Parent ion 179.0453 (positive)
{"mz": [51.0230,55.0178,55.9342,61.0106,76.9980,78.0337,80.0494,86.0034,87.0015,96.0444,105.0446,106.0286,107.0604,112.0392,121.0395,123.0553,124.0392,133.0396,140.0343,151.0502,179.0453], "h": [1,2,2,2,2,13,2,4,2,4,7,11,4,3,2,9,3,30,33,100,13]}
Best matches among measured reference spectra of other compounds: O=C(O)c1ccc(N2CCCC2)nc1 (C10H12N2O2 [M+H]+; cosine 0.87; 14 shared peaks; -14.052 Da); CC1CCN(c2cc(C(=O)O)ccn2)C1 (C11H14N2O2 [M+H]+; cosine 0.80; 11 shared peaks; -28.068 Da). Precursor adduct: [M+H]+. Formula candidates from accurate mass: C8H6N2O3 (+1.0 ppm), C6H8F2N2S (+2.2 ppm). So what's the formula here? C8H6N2O3. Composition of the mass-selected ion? C8H7N2O3+. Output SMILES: O=C(O)c1ccc2nc(O)cn2c1. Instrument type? Orbitrap ID-X. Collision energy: NCE 45%.
